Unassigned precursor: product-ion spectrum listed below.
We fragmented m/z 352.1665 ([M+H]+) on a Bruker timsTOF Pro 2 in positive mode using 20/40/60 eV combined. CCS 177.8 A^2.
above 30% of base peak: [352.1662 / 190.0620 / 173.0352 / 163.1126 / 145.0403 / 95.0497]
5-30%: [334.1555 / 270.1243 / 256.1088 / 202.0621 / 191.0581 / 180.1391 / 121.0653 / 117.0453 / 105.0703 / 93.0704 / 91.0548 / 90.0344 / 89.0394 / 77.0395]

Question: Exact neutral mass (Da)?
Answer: 351.1583
Question: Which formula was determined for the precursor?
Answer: C20H22N3O3+
Question: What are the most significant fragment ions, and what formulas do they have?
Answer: 256.1088 C14H14N3O2+, 190.0620 C9H8N3O2+, 173.0352 C9H5N2O2+, 163.1126 C11H15O+, 145.0403 C8H5N2O+, 117.0453 C7H5N2+, 95.0497 C6H7O+, 90.0344 C6H4N+
Question: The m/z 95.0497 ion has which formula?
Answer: C6H7O+
Question: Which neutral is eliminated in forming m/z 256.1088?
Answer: C6H8O
Question: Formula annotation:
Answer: C20H21N3O3
Question: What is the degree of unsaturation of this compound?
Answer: 12
Question: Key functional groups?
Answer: amide, benzene ring, furan
Question: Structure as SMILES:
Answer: Cc1ccc(C2CCCCCN2C(=O)c2n[nH]c3ccccc3c2=O)o1
Question: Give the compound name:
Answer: 3-[2-(5-methylfuran-2-yl)azepane-1-carbonyl]-1,4-dihydrocinnolin-4-one
